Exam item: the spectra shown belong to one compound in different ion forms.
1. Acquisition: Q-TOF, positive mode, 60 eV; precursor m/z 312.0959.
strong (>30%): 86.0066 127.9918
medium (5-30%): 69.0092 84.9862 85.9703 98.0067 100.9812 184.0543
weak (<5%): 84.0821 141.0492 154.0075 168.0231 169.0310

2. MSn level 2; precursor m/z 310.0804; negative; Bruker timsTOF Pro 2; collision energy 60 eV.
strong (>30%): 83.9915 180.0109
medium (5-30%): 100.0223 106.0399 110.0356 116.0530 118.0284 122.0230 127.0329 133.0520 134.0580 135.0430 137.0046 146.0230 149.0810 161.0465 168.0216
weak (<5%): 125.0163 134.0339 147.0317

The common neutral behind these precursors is 311.0886 from 312.0959 as [M+H]+; 311.0877 from 310.0804 as [M-H]-.
FORMULA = C12H17N5OS2
FRAGMENTS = from the [M-H]- precursor, 127.0329 C5H7N2S-, 125.0163 C5H5N2S-, 100.0223 C4H6NS-, 83.9915 C3H2NS-
SMILES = CN(Cc1nccs1)C(=O)Nc1nnc(C(C)(C)C)s1
